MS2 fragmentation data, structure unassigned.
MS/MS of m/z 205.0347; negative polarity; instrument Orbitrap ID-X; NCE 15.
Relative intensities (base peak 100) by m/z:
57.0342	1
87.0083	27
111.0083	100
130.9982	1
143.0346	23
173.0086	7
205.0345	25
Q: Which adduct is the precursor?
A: [M-H]-
Q: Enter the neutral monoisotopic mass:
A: 206.0427
Q: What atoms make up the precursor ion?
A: C7H9O7-
Q: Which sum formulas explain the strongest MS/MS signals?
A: 173.0086 C6H5O6-; 143.0346 C6H7O4-; 111.0083 C5H3O3-; 87.0083 C3H3O3-
Q: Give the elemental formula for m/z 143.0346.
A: C6H7O4-
Q: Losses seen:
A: CH4O (methanol) to 173.0086
Q: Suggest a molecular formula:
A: C7H10O7
Q: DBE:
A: 3
Q: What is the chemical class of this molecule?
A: Carboxylic acids and derivatives / Tricarboxylic acids and derivatives
Q: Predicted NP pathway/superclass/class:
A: Fatty acids / Fatty Acids and Conjugates / Hydroxy fatty acids
Q: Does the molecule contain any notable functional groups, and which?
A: carboxylic acid; ester; alcohol; methoxy
Q: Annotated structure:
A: COC(=O)CC(O)(CC(=O)O)C(=O)O
Q: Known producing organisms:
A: Opuntia ficus-indica
